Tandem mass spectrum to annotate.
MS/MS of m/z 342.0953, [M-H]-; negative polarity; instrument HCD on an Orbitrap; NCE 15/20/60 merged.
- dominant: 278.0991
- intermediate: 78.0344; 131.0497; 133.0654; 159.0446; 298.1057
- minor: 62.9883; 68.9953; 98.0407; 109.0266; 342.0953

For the [M-H]- case the neutral comes to 342.0953 + 1.0073 = 343.1026 Da.
Of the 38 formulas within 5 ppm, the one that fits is C16H16F3NO4 (-1.7 ppm, RDBE 8).
Fragments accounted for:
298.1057 C15H15F3NO2-, loss of carbon dioxide (CO2)
278.0991 C15H14F2NO2-, loss of CHFO2
159.0446 C10H7O2-, loss of C6H8F3NO2
131.0497 C9H7O-, loss of C7H8F3NO3
78.0344 C5H4N-, loss of C11H11F3O4
Give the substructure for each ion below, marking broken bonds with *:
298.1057 *C1(C(F)(F)F)CCN(C(=O)C2COc3ccccc3C2)C1
159.0446 *C(=O)C1COc2ccccc2C1
131.0497 *C1COc2ccccc2C1
So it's C(=O)(O)C1(C(F)(F)F)CCN(C(=O)C2COc3ccccc3C2)C1, which fits C16H16F3NO4.
